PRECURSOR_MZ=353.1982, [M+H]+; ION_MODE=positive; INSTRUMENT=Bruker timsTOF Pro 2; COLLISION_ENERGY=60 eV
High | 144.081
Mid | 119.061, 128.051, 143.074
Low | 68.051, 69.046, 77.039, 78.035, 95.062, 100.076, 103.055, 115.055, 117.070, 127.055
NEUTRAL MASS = 352.1899
PRECURSOR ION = C20H25N4O2+
FRAGMENTS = 144.081 C10H10N+, 143.074 C10H9N+, 128.051 C9H6N+, 119.061 C7H7N2+, 100.076 C5H10NO+, 69.046 C3H5N2+
DIAGNOSTIC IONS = 77.039 = phenyl
FORMULA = C20H24N4O2
RDBE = 11
SMILES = COC1CC(c2ncc[nH]2)N(C(=O)CCc2cn(C)c3ccccc23)C1
